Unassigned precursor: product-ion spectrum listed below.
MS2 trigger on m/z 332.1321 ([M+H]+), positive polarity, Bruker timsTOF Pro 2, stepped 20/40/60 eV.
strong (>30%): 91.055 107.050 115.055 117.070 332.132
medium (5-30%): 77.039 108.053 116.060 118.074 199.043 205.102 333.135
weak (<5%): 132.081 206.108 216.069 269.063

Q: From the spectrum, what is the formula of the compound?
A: C18H21NO3S
Q: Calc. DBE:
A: 9
Q: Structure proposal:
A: c1(CNC2Cc3ccccc3C2)ccc(S(=O)(=O)CCO)cc1
